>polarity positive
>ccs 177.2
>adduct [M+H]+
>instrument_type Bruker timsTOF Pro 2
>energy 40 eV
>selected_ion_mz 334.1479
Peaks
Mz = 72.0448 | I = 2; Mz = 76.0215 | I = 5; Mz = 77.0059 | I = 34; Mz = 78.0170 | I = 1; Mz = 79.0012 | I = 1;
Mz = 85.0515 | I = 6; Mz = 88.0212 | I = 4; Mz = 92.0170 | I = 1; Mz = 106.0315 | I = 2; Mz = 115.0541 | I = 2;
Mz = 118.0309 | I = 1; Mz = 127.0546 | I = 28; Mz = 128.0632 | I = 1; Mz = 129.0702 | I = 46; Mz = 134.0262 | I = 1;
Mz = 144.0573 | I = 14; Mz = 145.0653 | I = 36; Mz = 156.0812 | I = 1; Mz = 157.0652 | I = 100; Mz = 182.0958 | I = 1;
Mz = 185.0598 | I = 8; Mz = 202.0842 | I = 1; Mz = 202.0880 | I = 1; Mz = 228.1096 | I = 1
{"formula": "C18H23NO3S", "smiles": "CC(C)(C)S(=O)CCNC(=O)COc1ccc2ccccc2c1", "name": "N-[2-(2-methylpropane-2-sulfinyl)ethyl]-2-(naphthalen-2-yloxy)acetamide"}
